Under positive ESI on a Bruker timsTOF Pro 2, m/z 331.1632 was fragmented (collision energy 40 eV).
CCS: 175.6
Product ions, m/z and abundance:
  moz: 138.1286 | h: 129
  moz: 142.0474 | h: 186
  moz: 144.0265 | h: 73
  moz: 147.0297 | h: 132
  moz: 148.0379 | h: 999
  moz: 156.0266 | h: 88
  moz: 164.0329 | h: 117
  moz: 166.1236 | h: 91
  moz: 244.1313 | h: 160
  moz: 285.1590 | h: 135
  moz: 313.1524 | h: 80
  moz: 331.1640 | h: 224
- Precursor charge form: [M+H]+
- Neutral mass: 330.1555
- Formula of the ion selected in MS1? C16H22F3N2O2+
- Identify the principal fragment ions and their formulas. 285.1590 C15H20F3N2+; 148.0379 C6H5F3N+; 147.0297 C6H4F3N+
- What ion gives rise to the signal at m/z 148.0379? C6H5F3N+
- What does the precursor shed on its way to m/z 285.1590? CH2O2
- What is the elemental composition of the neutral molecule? C16H21F3N2O2
- What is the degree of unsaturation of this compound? 6
- Substructure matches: amide, alcohol, pyridine, trifluoromethyl
- Name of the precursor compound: N-[(1-hydroxycycloheptyl)methyl]-N-methyl-3-(trifluoromethyl)pyridine-4-carboxamide
- SMILES: CN(CC1(O)CCCCCC1)C(=O)c1ccncc1C(F)(F)F
